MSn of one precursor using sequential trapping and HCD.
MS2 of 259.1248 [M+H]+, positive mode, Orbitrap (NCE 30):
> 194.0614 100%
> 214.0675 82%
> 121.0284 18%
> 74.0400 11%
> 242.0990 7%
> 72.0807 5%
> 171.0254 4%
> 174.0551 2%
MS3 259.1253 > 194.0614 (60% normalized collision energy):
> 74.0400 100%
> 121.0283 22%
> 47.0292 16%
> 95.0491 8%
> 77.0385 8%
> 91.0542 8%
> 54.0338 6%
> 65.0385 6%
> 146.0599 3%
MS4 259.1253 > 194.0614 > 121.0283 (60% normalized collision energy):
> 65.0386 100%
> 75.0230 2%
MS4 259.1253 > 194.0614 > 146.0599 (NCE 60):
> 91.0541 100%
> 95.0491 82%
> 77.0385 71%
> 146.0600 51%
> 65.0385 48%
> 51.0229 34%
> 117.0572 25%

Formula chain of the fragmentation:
C12H17F2N2O2+ -(C2H8FN)-> C10H9FNO2+ -(C3H4FN)-> C7H5O2+
C12H17F2N2O2+ -(C2H8FN)-> C10H9FNO2+ -(CHFO)-> C9H8NO+
{"formula": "C12H16F2N2O2", "smiles": "CCNCCNC(=O)c1ccccc1OC(F)F"}
